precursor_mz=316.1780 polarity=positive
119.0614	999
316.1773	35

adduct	[M+H]+
neutral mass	315.1695
candidate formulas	C15H26ClN3O2 (-2.0 ppm), C10H23F2N5O4 (-3.4 ppm), C16H21N5O2 (+3.8 ppm); 22 CHNOPSFCl formulas within 10 ppm
formula	C16H21N5O2
fragments	119.0614 C7H7N2+
smiles	Cc1noc(C2CC(O)C(CNCc3cc(C#N)n(C)c3)C2)n1
instrument	Bruker timsTOF Pro 2
collision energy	20 eV
ccs	189.3
